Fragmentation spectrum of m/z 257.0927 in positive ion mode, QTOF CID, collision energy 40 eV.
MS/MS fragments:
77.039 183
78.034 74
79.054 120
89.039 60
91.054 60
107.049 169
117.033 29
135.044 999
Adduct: [M+H]+
Candidate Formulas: C8H18Cl2N4O (-1.3 ppm), C14H12N2O3 (+2.5 ppm), C12H9FN6 (-7.2 ppm); 26 CHNOPSFCl formulas within 10 ppm
Formula: C14H12N2O3
Precursor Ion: C14H13N2O3+
Smiles: C(=O)(NCc1cccc(C(=O)O)c1)c1ccccn1
